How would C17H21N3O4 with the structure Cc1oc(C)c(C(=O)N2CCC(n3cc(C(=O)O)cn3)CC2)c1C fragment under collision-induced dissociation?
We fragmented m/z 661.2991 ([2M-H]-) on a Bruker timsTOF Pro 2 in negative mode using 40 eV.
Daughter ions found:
330.145 100 C17H20N3O4-
286.156 29 C16H20N3O2-
67.030 4 C3H3N2-
135.045 4 C8H7O2-
